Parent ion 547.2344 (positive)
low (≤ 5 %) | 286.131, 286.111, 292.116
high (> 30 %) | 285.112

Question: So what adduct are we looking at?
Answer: [2M+Na]+
Question: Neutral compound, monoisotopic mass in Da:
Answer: 262.1230
Question: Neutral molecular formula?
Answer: C13H15FN4O
Question: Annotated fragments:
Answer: 285.112 C13H15FN4NaO+
Question: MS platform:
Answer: Bruker timsTOF Pro 2
Question: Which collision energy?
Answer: stepped 20/40 eV
Question: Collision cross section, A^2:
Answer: 245.5
